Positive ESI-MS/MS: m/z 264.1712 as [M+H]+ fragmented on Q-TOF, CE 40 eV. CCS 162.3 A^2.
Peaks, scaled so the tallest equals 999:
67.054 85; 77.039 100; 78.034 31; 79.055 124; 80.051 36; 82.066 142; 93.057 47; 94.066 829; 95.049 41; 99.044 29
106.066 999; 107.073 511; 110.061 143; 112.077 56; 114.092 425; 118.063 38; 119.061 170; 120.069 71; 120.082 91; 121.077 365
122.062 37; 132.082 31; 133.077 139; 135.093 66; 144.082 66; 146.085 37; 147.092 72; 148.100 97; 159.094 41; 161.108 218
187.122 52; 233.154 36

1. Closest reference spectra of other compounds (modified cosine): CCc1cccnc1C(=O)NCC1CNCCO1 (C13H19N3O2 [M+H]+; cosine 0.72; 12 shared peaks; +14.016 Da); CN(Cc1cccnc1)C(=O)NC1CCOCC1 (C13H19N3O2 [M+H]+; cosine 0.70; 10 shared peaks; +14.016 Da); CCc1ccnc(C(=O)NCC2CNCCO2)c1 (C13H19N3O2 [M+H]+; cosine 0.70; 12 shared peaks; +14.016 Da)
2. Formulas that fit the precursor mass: C7H21N9S (-0.5 ppm), C14H21N3O2 (+2.1 ppm), C13H26ClNO2 (-4.9 ppm), C9H22ClN7 (+5.3 ppm), C7H18FN9O (+7.9 ppm); 7 CHNOPSFCl formulas within 10 ppm
3. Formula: C14H21N3O2
4. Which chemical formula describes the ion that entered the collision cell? C14H22N3O2+
5. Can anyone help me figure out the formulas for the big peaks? 121.077 C7H9N2+, 114.092 C6H12NO+, 107.073 C7H9N+, 106.066 C7H8N+, 94.066 C6H8N+
6. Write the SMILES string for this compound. COCC1(C(N)=O)CCCN1Cc1ccncc1C
